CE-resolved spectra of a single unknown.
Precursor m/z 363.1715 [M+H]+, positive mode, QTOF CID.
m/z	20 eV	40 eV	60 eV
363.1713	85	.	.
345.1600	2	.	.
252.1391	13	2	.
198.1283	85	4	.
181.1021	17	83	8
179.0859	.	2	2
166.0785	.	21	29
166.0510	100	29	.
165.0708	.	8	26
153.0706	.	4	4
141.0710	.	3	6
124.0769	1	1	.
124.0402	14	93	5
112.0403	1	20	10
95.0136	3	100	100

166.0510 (C8H8NO3+) is most intense at low collision energy but is overtaken by 95.0136 (C5H3O2+) at high collision energy.
{"fragments": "252.1391 C17H18NO+, 198.1283 C14H16N+, 181.1021 C14H13+, 166.0785 C13H10+, 166.0510 C8H8NO3+, 165.0708 C13H9+, 124.0402 C6H6NO2+, 112.0403 C5H6NO2+", "formula": "C22H22N2O3", "name": "N-{3-[2-(naphthalen-1-yl)pyrrolidin-1-yl]-3-oxopropyl}furan-2-carboxamide", "smiles": "O=C(NCCC(=O)N1CCCC1c1cccc2ccccc12)c1ccco1"}
